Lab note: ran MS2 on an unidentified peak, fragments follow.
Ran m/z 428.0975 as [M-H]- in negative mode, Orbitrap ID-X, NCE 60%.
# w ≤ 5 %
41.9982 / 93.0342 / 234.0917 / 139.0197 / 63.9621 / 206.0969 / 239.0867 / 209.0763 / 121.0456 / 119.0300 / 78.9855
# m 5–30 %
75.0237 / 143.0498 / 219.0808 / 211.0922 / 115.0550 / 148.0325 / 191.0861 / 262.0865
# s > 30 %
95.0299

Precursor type [M-H]-; M(neutral) = 428.0975 + 1.0073 = 429.1048 Da.
Elemental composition C22H20FNO5S (+0.4 ppm, RDBE 13), picked from 121 formulas within 5 ppm.
Fragment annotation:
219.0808 C16H11O-, loss of C6H8FNO4S
211.0922 C15H12F-, loss of C7H7NO5S
143.0498 C10H7O-, loss of C12H12FNO4S
95.0299 C6H4F-, loss of C16H15NO5S
75.0237 C6H3-, loss of C16H16FNO5S
Answer: C22H20FNO5S, Cc1ccc(C(O)=C2C(=O)C(=O)N(C3CCS(=O)(=O)C3)C2c2ccccc2F)cc1
